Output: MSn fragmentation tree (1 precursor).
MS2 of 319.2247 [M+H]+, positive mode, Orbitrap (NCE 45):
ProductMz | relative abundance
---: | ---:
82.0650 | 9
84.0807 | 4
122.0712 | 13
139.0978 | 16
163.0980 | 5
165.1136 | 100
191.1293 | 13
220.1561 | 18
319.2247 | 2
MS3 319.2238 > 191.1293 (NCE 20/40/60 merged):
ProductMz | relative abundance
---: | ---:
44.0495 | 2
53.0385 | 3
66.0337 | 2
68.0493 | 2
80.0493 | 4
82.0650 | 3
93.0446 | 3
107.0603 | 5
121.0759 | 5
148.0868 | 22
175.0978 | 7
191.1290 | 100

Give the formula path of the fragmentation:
C16H27N6O+ -(C6H12N2O)-> C10H15N4+
1. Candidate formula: C16H26N6O
2. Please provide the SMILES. CN(C)c1ccc(N2CCN(CC(=O)N3CCCC3)CC2)nn1
